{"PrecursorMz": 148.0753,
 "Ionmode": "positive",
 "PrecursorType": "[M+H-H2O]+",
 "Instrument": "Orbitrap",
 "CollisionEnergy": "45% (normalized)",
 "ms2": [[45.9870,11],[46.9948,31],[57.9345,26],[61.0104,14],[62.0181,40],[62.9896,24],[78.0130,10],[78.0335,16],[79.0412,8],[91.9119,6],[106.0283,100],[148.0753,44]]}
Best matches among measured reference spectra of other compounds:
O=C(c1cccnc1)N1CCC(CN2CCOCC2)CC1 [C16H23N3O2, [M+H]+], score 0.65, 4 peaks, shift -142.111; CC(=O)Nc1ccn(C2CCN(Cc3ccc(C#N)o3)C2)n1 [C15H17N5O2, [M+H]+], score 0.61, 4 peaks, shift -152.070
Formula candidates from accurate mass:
C9H11NO2 (-2.4 ppm), C4H12ClN5 (+2.8 ppm)
Deduce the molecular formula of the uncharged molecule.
C9H11NO2
Write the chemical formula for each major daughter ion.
106.0283 C6H4NO+; 79.0412 C5H5N+; 78.0335 C5H4N+
Neutral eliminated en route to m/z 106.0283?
C3H6
Structure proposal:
O=C(O)c1cc2n(c1)CCCC2
